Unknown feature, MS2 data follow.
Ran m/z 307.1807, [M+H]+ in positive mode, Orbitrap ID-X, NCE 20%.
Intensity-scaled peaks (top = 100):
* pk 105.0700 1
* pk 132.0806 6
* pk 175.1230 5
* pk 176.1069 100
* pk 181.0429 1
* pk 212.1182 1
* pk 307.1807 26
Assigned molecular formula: C20H22N2O
Candidate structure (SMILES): Cc1cccc(CC(=O)NCCn2c(C)cc3ccccc32)c1
